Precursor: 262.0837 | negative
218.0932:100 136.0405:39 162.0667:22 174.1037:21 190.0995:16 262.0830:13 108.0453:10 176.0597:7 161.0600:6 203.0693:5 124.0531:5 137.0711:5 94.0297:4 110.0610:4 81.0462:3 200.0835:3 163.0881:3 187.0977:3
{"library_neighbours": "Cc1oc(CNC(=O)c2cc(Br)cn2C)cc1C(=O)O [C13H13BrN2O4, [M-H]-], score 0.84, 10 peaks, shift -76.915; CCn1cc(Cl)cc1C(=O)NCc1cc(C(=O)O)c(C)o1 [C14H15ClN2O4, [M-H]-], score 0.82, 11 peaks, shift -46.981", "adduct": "[M-H]-", "neutral_mass": "263.0906", "formula": "C12H13N3O4", "fragments": "218.0932 C11H12N3O2-, 174.1037 C10H12N3-, 136.0405 C7H6NO2-", "neutral_losses": "CO2 (carbon dioxide) to 218.0932", "groups": "carboxylic acid, amide, furan, pyrazole", "smiles": "Cc1oc(CNC(=O)c2ccnn2C)cc1C(=O)O", "instrument": "Bruker timsTOF Pro 2", "collision_energy": "20 eV", "ccs": "170.9"}
